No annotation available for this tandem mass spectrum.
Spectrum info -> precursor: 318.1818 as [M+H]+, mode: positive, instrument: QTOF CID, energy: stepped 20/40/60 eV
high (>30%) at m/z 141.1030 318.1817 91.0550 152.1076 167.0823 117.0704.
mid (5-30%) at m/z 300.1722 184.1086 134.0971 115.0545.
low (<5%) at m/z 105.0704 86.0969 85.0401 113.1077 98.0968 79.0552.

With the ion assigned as [M+H]+, the free molecule has mass 318.1818 - 1.0073 = 317.1745.
Mass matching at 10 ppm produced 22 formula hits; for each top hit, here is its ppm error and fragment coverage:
C17H23N3O3 +1.8 ppm, 100%
C11H24N7O2P +5.1 ppm, 93%
C10H20FN9O2 +6.7 ppm, 93%
Fragments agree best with C17H23N3O3, which has 8 rings plus double bonds and a +1.8 ppm error.
How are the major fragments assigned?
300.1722 C17H22N3O2+, loss of water (H2O)
184.1086 C8H14N3O2+, loss of C9H10O
167.0823 C8H11N2O2+, loss of C9H13NO
152.1076 C9H14NO+, loss of C8H10N2O2
141.1030 C7H13N2O+, loss of C10H11NO2
117.0704 C9H9+, loss of C8H15N3O3
91.0550 C7H7+, loss of C10H17N3O3; benzyl/tropylium
Assign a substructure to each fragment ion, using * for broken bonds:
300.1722 *CC(Cc1ccccc1)NC(=O)Nc1cc(C(C)(C)C)on1
184.1086 *NC(=O)Nc1cc(C(C)(C)C)on1
167.0823 *C(=O)Nc1cc(C(C)(C)C)on1
152.1076 *NC(CO)Cc1ccccc1
These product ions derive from CC(C)(C)c1cc(NC(=O)NC(CO)Cc2ccccc2)no1, molecular formula C17H23N3O3.
Note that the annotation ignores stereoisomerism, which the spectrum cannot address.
